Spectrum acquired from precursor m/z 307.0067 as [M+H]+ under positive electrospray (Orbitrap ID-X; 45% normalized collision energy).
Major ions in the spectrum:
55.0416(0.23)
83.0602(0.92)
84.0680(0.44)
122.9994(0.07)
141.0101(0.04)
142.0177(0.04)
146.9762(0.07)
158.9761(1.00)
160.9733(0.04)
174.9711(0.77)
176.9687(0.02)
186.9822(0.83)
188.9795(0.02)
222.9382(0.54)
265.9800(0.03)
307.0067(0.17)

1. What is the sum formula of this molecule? C11H12Cl2N2O2S
2. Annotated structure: c1(Cl)cc(Cl)c(S(=O)(=O)N2CCN=C2C)cc1C
